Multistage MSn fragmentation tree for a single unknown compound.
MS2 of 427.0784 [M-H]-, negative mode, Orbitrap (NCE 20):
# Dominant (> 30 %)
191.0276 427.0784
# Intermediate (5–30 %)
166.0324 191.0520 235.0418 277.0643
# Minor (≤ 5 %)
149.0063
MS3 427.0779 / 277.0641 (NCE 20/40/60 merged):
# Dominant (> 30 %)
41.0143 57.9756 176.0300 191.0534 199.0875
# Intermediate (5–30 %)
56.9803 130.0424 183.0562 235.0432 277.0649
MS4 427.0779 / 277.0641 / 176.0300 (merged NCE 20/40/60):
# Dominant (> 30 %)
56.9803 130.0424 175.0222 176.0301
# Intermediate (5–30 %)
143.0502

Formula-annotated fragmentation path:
C21H19N2O4S2-, minus C8H6OS gives C13H13N2O3S-
FORMULA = C21H20N2O4S2
SMILES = COc1ccc(-c2nc(NC(=O)CSc3ccccc3)sc2CCC(=O)O)cc1
